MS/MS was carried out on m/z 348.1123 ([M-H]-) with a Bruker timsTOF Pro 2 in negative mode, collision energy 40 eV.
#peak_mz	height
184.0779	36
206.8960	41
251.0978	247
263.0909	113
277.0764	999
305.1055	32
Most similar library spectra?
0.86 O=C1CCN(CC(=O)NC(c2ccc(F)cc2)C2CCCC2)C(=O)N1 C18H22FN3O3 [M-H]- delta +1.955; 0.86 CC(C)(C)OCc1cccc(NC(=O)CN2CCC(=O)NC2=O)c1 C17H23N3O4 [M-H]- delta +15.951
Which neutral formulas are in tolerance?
C17H20ClN3O3 (+0.7 ppm), C10H26Cl2N5O2P (-1.5 ppm), C18H15N5O3 (+6.0 ppm); 80 CHNOPSFCl formulas within 10 ppm
Identify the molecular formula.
C17H20ClN3O3
Ion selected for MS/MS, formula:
C17H19ClN3O3-
Main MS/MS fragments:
305.1055 C16H18ClN2O2-, 277.0764 C14H14ClN2O2-, 251.0978 C13H16ClN2O-, 184.0779 C12H10NO-
Title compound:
N-[1-(4-chlorophenyl)cyclopentyl]-2-(2,4-dioxo-1,3-diazinan-1-yl)acetamide
Assigned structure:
O=C1CCN(CC(=O)NC2(c3ccc(Cl)cc3)CCCC2)C(=O)N1
